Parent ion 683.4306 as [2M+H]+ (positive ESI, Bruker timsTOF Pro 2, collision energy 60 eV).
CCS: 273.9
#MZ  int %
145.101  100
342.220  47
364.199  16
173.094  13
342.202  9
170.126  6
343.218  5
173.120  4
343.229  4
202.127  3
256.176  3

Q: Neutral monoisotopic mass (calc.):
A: 341.2103
Q: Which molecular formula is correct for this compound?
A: C20H27N3O2
Q: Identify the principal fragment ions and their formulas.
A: 173.120 C12H15N+; 173.094 C12H13O+; 145.101 C11H13+
Q: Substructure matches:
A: amide; urea; benzene ring; piperidine
Q: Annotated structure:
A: Cc1cc(C)cc(C2(C(=O)N3CCCC(N4CCNC4=O)C3)CC2)c1
